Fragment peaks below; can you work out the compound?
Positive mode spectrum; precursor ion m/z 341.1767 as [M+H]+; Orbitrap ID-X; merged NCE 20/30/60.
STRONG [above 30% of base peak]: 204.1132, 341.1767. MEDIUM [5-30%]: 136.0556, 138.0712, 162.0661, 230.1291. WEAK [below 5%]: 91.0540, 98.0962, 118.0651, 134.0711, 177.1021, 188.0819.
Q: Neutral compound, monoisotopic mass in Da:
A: 340.1699
Q: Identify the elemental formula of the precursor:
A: C19H22FN4O+
Q: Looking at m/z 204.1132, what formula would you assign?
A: C11H14N3O+
Q: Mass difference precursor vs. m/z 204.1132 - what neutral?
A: C8H8FN
Q: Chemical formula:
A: C19H21FN4O
Q: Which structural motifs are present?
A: ketone, aniline nitrogen, benzene ring, piperazine, pyrimidine, aryl fluoride
Q: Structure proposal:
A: CC1CC(=O)c2cnc(N3CCN(c4ccc(F)cc4)CC3)nc2C1
Q: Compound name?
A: 2-[4-(4-fluorophenyl)piperazin-1-yl]-7-methyl-7,8-dihydroquinazolin-5(6H)-one
